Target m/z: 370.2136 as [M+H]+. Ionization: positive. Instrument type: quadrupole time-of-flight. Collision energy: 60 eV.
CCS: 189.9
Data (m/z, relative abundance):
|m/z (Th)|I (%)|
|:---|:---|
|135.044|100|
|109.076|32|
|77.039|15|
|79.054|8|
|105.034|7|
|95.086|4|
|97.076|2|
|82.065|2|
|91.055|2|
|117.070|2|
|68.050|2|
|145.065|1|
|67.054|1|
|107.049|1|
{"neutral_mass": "369.2052", "precursor_ion": "C21H28N3O3+", "fragments": "135.044 C8H7O2+; 109.076 C6H9N2+; 77.039 C6H5+", "formula": "C21H27N3O3", "rdbe": "10", "groups": "amide, benzene ring, pyrazole", "smiles": "Cc1cc(C)n(CC(=O)NCC2(c3ccc4c(c3)OCO4)CCCCC2)n1", "name": "N-{[1-(1,3-dioxaindan-5-yl)cyclohexyl]methyl}-2-(3,5-dimethyl-1H-pyrazol-1-yl)acetamide"}
